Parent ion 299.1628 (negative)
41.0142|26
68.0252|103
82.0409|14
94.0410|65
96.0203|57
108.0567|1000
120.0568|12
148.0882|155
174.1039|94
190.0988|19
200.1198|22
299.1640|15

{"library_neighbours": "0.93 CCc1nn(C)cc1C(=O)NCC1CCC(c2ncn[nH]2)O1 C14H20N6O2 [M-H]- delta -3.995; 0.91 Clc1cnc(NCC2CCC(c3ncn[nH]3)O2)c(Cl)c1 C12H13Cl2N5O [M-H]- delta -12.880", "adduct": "[M-H]-", "formula": "C15H20N6O", "fragments": "174.1039 C10H12N3-; 148.0882 C8H10N3-; 108.0567 C5H6N3-; 94.0410 C4H4N3-; 68.0252 C2H2N3-", "groups": "pyrimidine", "smiles": "Cc1cc(NCC2CCC(c3ncn[nH]3)O2)nc(C2CC2)n1", "instrument": "Orbitrap ID-X", "collision_energy": "45% (normalized)"}
